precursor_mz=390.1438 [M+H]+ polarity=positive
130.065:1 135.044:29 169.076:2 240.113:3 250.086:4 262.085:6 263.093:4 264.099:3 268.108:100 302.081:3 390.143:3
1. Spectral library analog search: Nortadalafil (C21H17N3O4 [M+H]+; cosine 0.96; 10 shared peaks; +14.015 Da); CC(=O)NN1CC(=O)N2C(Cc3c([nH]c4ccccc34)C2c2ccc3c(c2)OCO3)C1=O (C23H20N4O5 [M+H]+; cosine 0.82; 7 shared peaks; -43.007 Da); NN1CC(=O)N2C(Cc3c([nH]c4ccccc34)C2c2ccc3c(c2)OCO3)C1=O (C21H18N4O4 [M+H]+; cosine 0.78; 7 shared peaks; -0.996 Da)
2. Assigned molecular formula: C22H19N3O4
3. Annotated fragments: 268.108 C15H14N3O2+, 262.085 C17H12NO2+, 135.044 C8H7O2+
4. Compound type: Pyridoindoles
5. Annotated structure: CN1CC(=O)N2C(Cc3c([nH]c4ccccc34)C2c2ccc3c(c2)OCO3)C1=O
6. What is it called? Tadalafil
7. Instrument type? Orbitrap ID-X
8. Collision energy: NCE 20%
